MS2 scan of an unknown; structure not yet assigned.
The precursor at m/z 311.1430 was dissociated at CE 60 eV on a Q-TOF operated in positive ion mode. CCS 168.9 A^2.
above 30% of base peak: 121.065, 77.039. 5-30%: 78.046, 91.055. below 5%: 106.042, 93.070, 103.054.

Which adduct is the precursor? [M+H-CH3OH]+. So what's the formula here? C16H26N2O4S. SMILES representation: COCCS(=O)(=O)N1CCCN(Cc2ccc(OC)cc2)CC1.
